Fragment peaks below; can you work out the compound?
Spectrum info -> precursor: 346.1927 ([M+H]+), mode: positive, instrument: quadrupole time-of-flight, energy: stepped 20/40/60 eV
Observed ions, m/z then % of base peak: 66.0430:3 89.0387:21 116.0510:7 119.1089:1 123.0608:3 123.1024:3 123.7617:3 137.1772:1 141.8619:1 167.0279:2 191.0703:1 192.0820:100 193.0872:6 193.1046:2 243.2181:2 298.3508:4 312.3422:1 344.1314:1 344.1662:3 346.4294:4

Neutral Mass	345.1853
Precursor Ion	C19H25FN3O2+
Formula	C19H24FN3O2
Rdbe	9
Groups	amide; lactam; aniline nitrogen; benzene ring; pyrrolidine; aryl fluoride
Smiles	O=C1CCC(NC(=O)c2ccc(N3CCCC3)c(F)c2)C(C2CC2)N1
